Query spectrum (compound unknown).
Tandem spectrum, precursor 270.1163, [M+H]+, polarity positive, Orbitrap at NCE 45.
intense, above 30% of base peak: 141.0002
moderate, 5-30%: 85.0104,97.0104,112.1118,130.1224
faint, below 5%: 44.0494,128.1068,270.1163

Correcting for [M+H]+, the parent compound comes out at 270.1163 - 1.0073 = 269.1090 Da.
5 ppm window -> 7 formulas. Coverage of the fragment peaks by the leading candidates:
C13H19NO3S +1.7 ppm, 100%
C10H20FNO4S -2.5 ppm, 26%
C8H20ClN5OS +4.9 ppm, 26%
Assigned: C13H19NO3S; ppm error +1.7; rings + double bonds 5.
Subformula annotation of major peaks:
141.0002 C6H5O2S+, loss of C7H15NO
130.1224 C7H16NO+, loss of C6H4O2S
128.1068 C7H14NO+, loss of C6H6O2S
112.1118 C7H14N+, loss of C6H6O3S
97.0104 C5H5S+, loss of C8H15NO3
85.0104 C4H5S+, loss of C9H15NO3
Substructure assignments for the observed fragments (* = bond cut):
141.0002 *Cc1ccsc1C(=O)O
130.1224 *N1CCCCCC1CO
128.1068 *N1CCCCCC1CO
97.0104 *Cc1ccsc1*
The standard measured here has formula C13H19NO3S and structure O=C(O)c1sccc1CN1CCCCCC1CO.
